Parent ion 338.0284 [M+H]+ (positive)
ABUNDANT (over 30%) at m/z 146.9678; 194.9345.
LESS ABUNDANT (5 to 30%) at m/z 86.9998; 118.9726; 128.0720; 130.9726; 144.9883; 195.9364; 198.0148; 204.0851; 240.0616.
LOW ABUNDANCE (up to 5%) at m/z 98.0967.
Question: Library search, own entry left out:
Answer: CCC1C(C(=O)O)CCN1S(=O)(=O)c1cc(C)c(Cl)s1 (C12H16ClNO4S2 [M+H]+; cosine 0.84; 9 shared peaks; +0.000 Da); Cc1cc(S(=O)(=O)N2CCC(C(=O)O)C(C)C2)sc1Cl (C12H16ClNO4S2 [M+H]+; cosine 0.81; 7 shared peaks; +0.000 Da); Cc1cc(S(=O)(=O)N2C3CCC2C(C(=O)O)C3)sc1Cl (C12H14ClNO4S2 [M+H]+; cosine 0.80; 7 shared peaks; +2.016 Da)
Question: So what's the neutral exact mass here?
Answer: 337.0209
Question: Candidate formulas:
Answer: C12H16ClNO4S2 (+0.6 ppm), C13H8F5NO2S (+4.5 ppm), C9H11F4NO6S (-9.5 ppm); 100 CHNOPSFCl formulas within 10 ppm
Question: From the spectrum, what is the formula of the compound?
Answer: C12H16ClNO4S2
Question: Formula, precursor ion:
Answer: C12H17ClNO4S2+
Question: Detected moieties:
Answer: carboxylic acid; sulfonamide; piperidine; thiophene; aryl chloride
Question: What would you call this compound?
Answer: rac-(3R,6S)-1-[(5-chloro-4-methylthiophen-2-yl)sulfonyl]-6-methylpiperidine-3-carboxylic acid
Question: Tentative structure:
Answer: Cc1cc(S(=O)(=O)N2CC(C(=O)O)CCC2C)sc1Cl
Question: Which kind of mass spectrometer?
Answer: Bruker timsTOF Pro 2
Question: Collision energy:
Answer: 40 eV
Question: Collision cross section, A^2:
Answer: 166.6
